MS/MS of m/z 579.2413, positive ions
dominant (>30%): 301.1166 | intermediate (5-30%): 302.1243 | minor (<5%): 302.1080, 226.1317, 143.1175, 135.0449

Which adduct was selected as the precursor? [2M+Na]+. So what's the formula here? C14H18N2O4. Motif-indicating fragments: 135.0449 = methylenedioxybenzyl or methoxybenzoyl. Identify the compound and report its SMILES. CN(Cc1ccc2c(c1)OCO2)C(=O)C1CC(O)CN1. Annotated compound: N-[(1,3-dioxaindan-5-yl)methyl]-4-hydroxy-N-methylpyrrolidine-2-carboxamide. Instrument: Bruker timsTOF Pro 2. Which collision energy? stepped 20/40/60 eV. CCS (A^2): 235.5.
